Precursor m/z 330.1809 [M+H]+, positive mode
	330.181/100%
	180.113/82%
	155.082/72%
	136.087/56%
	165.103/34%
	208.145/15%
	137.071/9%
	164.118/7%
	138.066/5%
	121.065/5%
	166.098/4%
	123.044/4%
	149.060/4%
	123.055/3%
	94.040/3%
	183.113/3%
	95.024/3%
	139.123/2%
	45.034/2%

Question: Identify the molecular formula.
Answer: C18H23N3O3
Question: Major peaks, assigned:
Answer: 180.113 C9H14N3O+, 165.103 C9H13N2O+, 136.087 C7H10N3+
Question: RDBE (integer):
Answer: 9
Question: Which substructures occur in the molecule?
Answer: amide; phenol; benzene ring; pyrazole
Question: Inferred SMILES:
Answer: CCn1nc(C(C)C)cc1C(=O)N1CCOc2cc(O)ccc2C1
Question: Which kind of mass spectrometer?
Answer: Orbitrap ID-X
Question: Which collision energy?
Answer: stepped or merged NCE 20/45/60
